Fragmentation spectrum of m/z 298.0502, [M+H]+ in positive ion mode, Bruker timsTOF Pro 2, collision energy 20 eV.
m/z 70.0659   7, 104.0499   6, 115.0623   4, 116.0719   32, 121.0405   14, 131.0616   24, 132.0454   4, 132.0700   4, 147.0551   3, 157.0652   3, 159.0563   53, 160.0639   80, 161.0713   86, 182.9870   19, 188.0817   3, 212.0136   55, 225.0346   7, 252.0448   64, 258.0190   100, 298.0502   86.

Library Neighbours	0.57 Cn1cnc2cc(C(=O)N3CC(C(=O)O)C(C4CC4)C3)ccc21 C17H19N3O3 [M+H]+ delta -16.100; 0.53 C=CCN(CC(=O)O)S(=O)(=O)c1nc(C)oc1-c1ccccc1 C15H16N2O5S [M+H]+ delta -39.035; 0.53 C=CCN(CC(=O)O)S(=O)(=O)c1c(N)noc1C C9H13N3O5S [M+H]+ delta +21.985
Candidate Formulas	C11H11N3O5S (+3.3 ppm), C9H13F2N3O2S2 (+4.0 ppm), C7H15F3NO4PS (+6.0 ppm); 56 CHNOPSFCl formulas within 10 ppm
Formula	C11H11N3O5S
Fragments	258.0190 C8H8N3O5S+, 161.0713 C9H9N2O+, 160.0639 C9H8N2O+
Groups	carboxylic acid; sulfonamide; pyridine
Smiles	O=C(O)CNS(=O)(=O)c1cnc2onc(C3CC3)c2c1
